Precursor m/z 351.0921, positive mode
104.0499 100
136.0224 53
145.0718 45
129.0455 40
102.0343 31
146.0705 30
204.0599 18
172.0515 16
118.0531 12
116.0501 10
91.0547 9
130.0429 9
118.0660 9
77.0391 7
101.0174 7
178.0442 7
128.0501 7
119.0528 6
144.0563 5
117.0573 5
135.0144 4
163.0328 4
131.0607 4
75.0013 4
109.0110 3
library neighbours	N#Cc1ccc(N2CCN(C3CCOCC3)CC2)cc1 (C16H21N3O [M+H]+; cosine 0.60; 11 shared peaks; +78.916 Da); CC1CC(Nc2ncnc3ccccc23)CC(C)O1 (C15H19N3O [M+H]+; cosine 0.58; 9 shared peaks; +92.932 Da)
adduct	[M+H]+
neutral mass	350.0837
formula	C18H14N4O2S
fragments	204.0599 C10H10N3S+, 129.0455 C8H5N2+, 116.0501 C8H6N+, 104.0499 C7H6N+, 102.0343 C7H4N+
diagnostic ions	77.0391 = phenyl
rdbe	14
smiles	CC(Oc1ccc(C#N)cc1)C(=O)Nc1nc(-c2ccccc2)ns1
name	2-(4-cyanophenoxy)-N-(3-phenyl-1,2,4-thiadiazol-5-yl)propanamide
instrument	Bruker timsTOF Pro 2
collision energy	60 eV
ccs	191.1
